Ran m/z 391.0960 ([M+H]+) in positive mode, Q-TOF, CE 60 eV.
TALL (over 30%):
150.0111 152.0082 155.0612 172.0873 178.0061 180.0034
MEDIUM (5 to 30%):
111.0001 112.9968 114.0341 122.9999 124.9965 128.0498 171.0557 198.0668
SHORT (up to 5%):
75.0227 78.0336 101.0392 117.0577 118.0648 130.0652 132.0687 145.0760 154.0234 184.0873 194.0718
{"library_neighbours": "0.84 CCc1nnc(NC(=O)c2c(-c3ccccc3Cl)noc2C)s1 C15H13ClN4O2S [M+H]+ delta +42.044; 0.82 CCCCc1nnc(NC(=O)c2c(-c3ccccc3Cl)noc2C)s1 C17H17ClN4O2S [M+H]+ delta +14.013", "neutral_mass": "390.0884", "formula": "C21H15ClN4O2", "precursor_ion": "C21H16ClN4O2+", "fragments": "198.0668 C11H8N3O+; 178.0061 C9H5ClNO+; 172.0873 C10H10N3+; 171.0557 C10H7N2O+; 155.0612 C10H7N2+; 150.0111 C8H5ClN+; 128.0498 C9H6N+; 111.0001 C6H4Cl+", "groups": "amide, benzene ring, pyridine, aryl chloride", "smiles": "n1oc(C)c(C(=O)Nc2ccc(-c3ccccn3)cn2)c1-c1ccccc1Cl", "name": "N-{[2,3'-bipyridin]-6'-yl}-3-(2-chlorophenyl)-5-methyl-1,2-oxazole-4-carboxamide"}
